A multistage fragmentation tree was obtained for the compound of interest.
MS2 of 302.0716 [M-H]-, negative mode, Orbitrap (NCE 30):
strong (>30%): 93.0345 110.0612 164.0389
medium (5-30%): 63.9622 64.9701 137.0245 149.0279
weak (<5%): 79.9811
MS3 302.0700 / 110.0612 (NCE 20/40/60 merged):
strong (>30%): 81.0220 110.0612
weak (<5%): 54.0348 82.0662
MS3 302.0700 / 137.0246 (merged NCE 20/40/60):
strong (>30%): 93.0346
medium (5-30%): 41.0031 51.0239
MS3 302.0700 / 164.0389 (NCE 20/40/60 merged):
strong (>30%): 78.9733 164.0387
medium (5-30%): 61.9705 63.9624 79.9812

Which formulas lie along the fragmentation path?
C12H16NO6S-, minus C6H8O5S gives C6H8NO-
C12H16NO6S-, minus C5H11NO3S gives C7H5O3-
C12H16NO6S-, minus C7H6O3 gives C5H10NO3S-
Neutral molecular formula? C12H17NO6S. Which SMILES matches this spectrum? O=S(=O)(CC1CCCO1)NCc1cc(C(=O)O)c(C)o1.
